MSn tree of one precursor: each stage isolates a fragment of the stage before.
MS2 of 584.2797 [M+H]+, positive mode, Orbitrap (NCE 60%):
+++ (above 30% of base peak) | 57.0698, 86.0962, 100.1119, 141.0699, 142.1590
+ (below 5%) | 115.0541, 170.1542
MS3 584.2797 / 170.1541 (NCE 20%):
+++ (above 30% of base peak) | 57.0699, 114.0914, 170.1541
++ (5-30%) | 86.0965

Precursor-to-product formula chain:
C33H44Cl2N3O2+, minus C23H24Cl2N2O gives C10H20NO+
FORMULA: C33H43Cl2N3O2
SMILES: CC(C)CN(CC(=O)N1CCN(CC(OCc2ccc3ccccc3c2)c2ccc(Cl)cc2Cl)CC1)CC(C)C
